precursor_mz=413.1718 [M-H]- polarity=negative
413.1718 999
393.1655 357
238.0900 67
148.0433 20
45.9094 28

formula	C20H28F2N2O3S
neutral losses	FH (hydrogen fluoride) to 393.1655
smiles	Cc1ccc(S(=O)(=O)N2CCCCC2)cc1C(=O)NCC1CCC(F)(F)CC1
instrument	Orbitrap ID-X
collision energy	NCE 20%
